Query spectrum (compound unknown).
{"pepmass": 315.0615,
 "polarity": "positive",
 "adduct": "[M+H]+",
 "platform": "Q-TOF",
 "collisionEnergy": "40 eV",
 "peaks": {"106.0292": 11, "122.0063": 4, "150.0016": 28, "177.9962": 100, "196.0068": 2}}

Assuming [M+H]+, what neutral mass results? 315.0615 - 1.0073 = 314.0542 Da.
For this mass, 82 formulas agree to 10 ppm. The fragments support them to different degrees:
C13H12F2N2O3S +1.8 ppm, 100%
C10H17Cl2FN4S +2.3 ppm, 96%
C12H11FN2O7 -2.6 ppm, 96%
C8H7F5N6O2 -2.7 ppm, 100%
C9H11FN8S2 +3.2 ppm, 100%
On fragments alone C13H12F2N2O3S and C8H7F5N6O2 are a draw. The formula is C13H12F2N2O3S (+1.8 ppm, RDBE 8).
Working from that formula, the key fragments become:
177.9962 C8H4NO2S+, loss of C5H9F2NO
122.0063 C6H4NS+, loss of C7H9F2NO3
The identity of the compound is O=C(c1csc(-c2ccoc2)n1)N1CCOC(C(F)F)C1, formula C13H12F2N2O3S.
